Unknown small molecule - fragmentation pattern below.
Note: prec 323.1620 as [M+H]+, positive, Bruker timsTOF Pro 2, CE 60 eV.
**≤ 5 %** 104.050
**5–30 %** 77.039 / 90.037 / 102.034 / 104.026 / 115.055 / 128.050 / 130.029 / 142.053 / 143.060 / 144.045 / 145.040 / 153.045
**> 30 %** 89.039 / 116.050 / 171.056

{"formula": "C17H18N6O", "groups": "amide, benzene ring, pyrazole", "smiles": "CCc1nnc2n1CCN(C(=O)c1ccccc1-n1cccn1)C2"}
